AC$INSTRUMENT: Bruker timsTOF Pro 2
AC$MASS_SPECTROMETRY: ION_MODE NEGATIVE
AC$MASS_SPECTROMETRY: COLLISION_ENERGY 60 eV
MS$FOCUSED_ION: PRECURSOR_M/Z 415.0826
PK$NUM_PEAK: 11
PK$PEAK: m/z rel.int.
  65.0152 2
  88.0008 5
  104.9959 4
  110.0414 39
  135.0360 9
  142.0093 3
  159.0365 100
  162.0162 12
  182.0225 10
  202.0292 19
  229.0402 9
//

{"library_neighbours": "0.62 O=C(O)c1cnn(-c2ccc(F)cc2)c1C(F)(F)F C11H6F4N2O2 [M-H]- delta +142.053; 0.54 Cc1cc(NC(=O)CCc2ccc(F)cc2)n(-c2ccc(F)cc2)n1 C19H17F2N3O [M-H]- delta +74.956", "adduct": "[M-H]-", "neutral_mass": "416.0896", "formula": "C20H12F4N4O2", "precursor_ion": "C20H11F4N4O2-", "smiles": "O=C(Nc1ccc(-c2cnco2)cc1)c1cnn(-c2ccc(F)cc2)c1C(F)(F)F"}
